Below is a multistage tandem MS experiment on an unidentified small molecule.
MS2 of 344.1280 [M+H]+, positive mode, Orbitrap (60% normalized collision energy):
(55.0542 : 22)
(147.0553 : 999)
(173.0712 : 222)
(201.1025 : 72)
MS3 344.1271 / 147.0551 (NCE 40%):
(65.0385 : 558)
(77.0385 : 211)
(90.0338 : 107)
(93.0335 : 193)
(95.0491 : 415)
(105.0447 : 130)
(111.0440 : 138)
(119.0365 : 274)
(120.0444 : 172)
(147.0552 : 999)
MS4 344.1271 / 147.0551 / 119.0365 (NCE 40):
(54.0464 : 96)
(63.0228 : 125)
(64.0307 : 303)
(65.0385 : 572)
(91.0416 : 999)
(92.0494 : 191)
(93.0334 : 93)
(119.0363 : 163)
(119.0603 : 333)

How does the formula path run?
C17H19ClN5O+, minus C9H12ClN3 gives C8H7N2O+, minus CH2N gives C7H5NO+
FORMULA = C17H18ClN5O
SMILES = CN(c1ncc(Cl)cn1)C1CCN(c2nc3ccccc3o2)CC1
